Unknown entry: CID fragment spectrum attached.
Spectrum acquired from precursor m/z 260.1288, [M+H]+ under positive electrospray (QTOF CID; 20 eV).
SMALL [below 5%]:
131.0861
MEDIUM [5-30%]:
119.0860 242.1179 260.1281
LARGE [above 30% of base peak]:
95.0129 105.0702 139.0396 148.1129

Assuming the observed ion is [M+H]+, M is 260.1288 - 1.0073 = 259.1215 Da.
My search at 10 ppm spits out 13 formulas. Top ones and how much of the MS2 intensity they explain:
C12H18FNO4 -1.8 ppm, 99%
C15H17NO3 +2.6 ppm, 100%
C10H18ClN5O +5.9 ppm, 99%
C9H18N5O2P +6.6 ppm, 100%
C8H14FN7O2 +8.6 ppm, 83%
Tied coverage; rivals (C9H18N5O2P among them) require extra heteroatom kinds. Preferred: C15H17NO3, +2.6 ppm, RDBE 8.
Peak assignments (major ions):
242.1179 C15H16NO2+, loss of water (H2O)
148.1129 C10H14N+, loss of C5H4O3
139.0396 C7H7O3+, loss of C8H11N
105.0702 C8H9+, loss of C7H9NO3
95.0129 C5H3O2+, loss of C10H15NO
Bond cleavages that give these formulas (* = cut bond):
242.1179 *CCN(CCc1ccccc1)C(=O)c1ccoc1
148.1129 *CCN(*)CCc1ccccc1
105.0702 *CCc1ccccc1
95.0129 *C(=O)c1ccoc1
The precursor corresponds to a C15H17NO3 species with structure O=C(c1ccoc1)N(CCO)CCc1ccccc1.
Other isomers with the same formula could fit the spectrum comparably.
